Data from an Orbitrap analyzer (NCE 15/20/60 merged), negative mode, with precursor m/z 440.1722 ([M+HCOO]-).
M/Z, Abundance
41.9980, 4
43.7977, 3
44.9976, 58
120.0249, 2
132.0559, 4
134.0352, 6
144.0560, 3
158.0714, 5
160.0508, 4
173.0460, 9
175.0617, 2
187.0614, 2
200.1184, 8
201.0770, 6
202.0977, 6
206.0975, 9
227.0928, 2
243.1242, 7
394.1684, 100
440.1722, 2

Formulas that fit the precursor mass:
C12H28ClF2N5O5 (-1.8 ppm), C12H29F3N5O2PS (+2.1 ppm), C11H25F4N7O2S (+3.4 ppm), C21H22FN5O2 (-4.4 ppm), C16H28ClF2N5S (+4.5 ppm); 40 CHNOPSFCl formulas within 5 ppm
Formula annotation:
C21H22FN5O2
What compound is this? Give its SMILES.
Cc1noc(-c2ccc(N3CCCC(C(=O)NCc4ccc(F)cc4)C3)nc2)n1
